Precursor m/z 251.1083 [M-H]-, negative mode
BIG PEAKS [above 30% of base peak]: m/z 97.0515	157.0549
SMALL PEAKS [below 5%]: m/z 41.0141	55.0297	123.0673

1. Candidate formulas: C10H16N6S (-0.6 ppm), C8H18FN4O2P (+1.7 ppm), C17H16O2 (+2.2 ppm), C7H14F2N6O2 (+3.8 ppm); 9 CHNOPSFCl formulas within 5 ppm
2. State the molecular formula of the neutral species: C10H16N6S
3. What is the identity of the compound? cimetidine
4. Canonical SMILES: CN=C(NC#N)NCCSCc1nc[nH]c1C
5. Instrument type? Orbitrap ID-X
6. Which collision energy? NCE 20
